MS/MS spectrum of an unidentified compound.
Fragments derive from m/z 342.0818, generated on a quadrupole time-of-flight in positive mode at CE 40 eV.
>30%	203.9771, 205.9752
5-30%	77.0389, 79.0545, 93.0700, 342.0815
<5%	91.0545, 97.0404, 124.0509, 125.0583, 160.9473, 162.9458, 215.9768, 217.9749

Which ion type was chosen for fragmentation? [M+H]+
exact_mass_neutral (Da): 341.0739
Assign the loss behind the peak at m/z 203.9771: C9H14O
What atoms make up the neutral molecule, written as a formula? C14H20BrN3O2
Functional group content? alcohol; aniline nitrogen; aryl bromide
SMILES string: C1CC2(C1)CC(CO)(CNc1cnn(C)c(=O)c1Br)C2
